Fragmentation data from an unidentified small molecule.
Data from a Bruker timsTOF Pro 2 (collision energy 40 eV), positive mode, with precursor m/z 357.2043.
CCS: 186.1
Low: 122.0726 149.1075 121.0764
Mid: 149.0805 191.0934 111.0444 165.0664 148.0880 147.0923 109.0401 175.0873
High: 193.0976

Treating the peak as [M+H]+ leaves a neutral of 357.2043 - 1.0073 = 356.1970 Da.
There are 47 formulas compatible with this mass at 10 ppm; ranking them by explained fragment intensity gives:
C15H25FN6O3 -0.5 ppm, 100%
C16H29N4O3P -2.0 ppm, 100%
C18H24N6O2 +2.7 ppm, 100%
C15H28N6O2S -6.8 ppm, 100%
C17H28N2O6 +6.4 ppm, 96%
Fragment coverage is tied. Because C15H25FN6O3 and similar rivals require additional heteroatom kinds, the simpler C18H24N6O2 is chosen (+2.7 ppm; RDBE 10).
So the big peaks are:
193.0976 C10H13N2O2+, loss of C8H12N4
191.0934 C9H11N4O+, loss of C9H14N2O
175.0873 C10H11N2O+, loss of C8H14N4O
165.0664 C8H9N2O2+, loss of C10H16N4
148.0880 C8H10N3+, loss of C10H15N3O2
147.0923 C9H11N2+, loss of C9H14N4O2
122.0726 C6H8N3+, loss of C12H17N3O2
111.0444 C6H7O2+, loss of C12H18N6
109.0401 C5H5N2O+, loss of C13H20N4O
Fragment-to-structure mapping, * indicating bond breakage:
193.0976 *C(=O)C1CCCOC1c1nccn1C
191.0934 *C(=O)N1CCN(c2ncccn2)CC1
148.0880 *CCN(CC*)c1ncccn1
111.0444 *C(=O)C1CCCOC1*
Candidate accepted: Cn1ccnc1C1OCCCC1C(=O)N1CCN(c2ncccn2)CC1, C18H24N6O2.
